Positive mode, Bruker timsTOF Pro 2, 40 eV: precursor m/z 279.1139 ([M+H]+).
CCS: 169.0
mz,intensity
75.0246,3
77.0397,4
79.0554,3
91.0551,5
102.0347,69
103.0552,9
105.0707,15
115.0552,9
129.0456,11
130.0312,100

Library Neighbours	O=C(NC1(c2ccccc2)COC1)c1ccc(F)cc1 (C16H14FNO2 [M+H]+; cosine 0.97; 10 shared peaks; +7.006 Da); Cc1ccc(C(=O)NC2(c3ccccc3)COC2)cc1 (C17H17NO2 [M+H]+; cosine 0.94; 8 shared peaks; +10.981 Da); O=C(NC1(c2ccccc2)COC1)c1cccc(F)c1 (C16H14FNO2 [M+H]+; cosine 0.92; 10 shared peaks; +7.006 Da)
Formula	C17H14N2O2
Fragments	130.0312 C8H4NO+, 129.0456 C8H5N2+, 105.0707 C8H9+, 103.0552 C8H7+, 102.0347 C7H4N+
Diagnostic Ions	77.0397 = phenyl
Groups	amide, nitrile, benzene ring
Smiles	c1cccc(C2(NC(=O)c3ccc(C#N)cc3)COC2)c1
